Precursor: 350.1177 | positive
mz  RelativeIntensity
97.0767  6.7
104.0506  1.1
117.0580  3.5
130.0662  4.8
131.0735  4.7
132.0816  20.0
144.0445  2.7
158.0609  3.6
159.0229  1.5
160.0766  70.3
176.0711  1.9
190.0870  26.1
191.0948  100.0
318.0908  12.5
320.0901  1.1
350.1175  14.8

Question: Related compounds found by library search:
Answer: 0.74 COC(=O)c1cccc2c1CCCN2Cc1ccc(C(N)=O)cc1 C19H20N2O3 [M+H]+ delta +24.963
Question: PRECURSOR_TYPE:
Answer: [M+H]+
Question: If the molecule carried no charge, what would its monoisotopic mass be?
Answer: 349.1096
Question: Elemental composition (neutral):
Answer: C16H19N3O4S
Question: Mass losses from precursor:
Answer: CH4O (methanol) to 318.0908
Question: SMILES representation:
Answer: COC(=O)c1ccc2c(c1)CCCN2S(=O)(=O)c1cn(C)c(C)n1
Question: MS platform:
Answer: Bruker timsTOF Pro 2
Question: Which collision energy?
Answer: stepped 20/40/60 eV
Question: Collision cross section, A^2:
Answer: 179.8
